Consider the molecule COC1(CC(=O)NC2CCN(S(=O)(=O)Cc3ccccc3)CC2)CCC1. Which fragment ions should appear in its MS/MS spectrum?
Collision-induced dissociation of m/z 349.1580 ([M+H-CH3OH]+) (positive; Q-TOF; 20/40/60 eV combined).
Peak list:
+++ (over 30%): [91.0543 [C7H7+]]
++ (5 to 30%): [84.0808 [C5H10N+],217.1325,285.1961,349.1576 [C18H25N2O3S+]]
+ (up to 5%): [82.0648 [C5H8N+],95.0497 [C6H7O+],127.0859 [C6H11N2O+],174.1286 [C12H16N+]]
